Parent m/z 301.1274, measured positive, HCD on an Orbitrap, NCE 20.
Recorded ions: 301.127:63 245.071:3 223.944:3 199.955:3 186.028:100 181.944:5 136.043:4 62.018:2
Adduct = [M+Na]+
Formula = C13H18N4O3
Fragments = 186.028 C7H5N3NaO2+
Smiles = C1OCCC1CN(C)C(=O)Nc1cccc(C(N)=O)n1
